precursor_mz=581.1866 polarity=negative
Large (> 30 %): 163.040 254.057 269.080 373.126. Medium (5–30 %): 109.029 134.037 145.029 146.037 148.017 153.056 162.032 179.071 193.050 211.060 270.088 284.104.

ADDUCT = [M+HCOO]-
NEUTRAL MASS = 536.1894
CANDIDATE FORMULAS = C16H38ClN8O4PS2 (+0.1 ppm), C20H33FN6O6S2 (-0.6 ppm), C26H32O12 (-1.8 ppm), C23H32F3N2O7P (-2.8 ppm); 250 CHNOPSFCl formulas within 5 ppm
FORMULA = C26H32O12
GROUPS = phenol, alcohol, methoxy, glycoside, benzene ring
SMILES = COc1cc(C2OCC3C(c4ccc(OC5OC(CO)C(O)C(O)C5O)c(OC)c4)OCC23O)ccc1O
NAME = 8-Hydroxypinoresinol 4'-glucoside
REPORTED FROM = Valeriana prionophylla, Eucommia ulmoides
INSTRUMENT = Orbitrap ID-X, MSn scans merged into one pseudo-MS2
COLLISION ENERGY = merged NCE 15/20/40/60
